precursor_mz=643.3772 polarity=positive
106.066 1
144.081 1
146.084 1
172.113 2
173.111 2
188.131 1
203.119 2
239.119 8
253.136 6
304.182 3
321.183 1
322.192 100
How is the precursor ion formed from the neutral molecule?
[2M+H]+
Formula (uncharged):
C20H23N3O
Any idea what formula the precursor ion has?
C40H47N6O2+
Q: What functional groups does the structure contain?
amide; tertiary amine; benzene ring; pyridine; pyrrolidine
Deduced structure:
CCc1ccnc(C(=O)N2CC3CCCN3Cc3ccccc32)c1
Which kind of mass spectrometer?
Bruker timsTOF Pro 2
Energy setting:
stepped 20/40/60 eV
CCS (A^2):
250.0
